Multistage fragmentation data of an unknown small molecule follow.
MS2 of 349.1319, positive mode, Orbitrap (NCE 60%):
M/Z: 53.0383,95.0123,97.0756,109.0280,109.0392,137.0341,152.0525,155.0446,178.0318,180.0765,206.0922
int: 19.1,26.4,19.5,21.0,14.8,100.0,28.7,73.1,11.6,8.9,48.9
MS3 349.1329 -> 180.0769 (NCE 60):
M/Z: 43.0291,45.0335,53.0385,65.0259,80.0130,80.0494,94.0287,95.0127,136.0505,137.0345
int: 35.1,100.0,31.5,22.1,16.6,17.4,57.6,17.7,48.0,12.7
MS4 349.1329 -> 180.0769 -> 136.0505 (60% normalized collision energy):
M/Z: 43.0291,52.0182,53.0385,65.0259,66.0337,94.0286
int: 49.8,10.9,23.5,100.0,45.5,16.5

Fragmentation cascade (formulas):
C16H21N4O3S+ -(C8H11NOS)-> C8H10N3O2+ -(C2H4O)-> C6H6N3O+
PRECURSOR_TYPE: [M+H]+. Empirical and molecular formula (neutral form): C16H20N4O3S. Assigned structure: Cn1nc(C(=O)N2CCN(CC(O)c3cccs3)CC2)ccc1=O.
